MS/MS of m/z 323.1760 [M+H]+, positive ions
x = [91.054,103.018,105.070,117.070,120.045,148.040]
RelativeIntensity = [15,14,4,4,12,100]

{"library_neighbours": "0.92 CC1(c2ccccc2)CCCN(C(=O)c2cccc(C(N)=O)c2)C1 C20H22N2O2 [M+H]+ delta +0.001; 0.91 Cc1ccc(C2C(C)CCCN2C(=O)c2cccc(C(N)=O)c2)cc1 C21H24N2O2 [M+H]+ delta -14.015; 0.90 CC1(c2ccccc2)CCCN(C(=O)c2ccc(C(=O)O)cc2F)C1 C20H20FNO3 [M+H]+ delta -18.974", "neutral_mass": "322.1681", "candidate_formulas": "C20H22N2O2 (+1.8 ppm), C17H26ClF3 (+3.8 ppm), C15H28FO4P (-6.8 ppm); 27 CHNOPSFCl formulas within 10 ppm", "formula": "C20H22N2O2", "groups": "amide; benzene ring; piperidine", "smiles": "CC1(c2ccccc2)CCCN(C(=O)c2ccc(C(N)=O)cc2)C1", "instrument": "Bruker timsTOF Pro 2", "collision_energy": "40 eV", "ccs": "180.7"}
